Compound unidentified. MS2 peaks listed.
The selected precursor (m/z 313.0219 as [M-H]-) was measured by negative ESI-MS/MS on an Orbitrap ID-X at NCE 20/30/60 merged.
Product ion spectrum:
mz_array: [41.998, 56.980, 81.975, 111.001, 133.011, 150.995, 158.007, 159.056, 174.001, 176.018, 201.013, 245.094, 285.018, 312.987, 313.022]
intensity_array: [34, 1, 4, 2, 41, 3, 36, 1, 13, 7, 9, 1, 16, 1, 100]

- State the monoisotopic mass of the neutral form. 314.0281
- Can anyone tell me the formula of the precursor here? C16H10ClN2OS-
- Which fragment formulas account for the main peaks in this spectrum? 158.007 C9H4NS-; 133.011 C8H5S-; 41.998 CNO-
- Composition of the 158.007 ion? C9H4NS-
- Neutral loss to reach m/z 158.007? C7H6ClNO
- Molecular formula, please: C16H11ClN2OS
- Which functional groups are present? amide; benzene ring; thiophene; aryl chloride
- Enter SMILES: O=C(NN=Cc1cccc(Cl)c1)c1csc2ccccc12
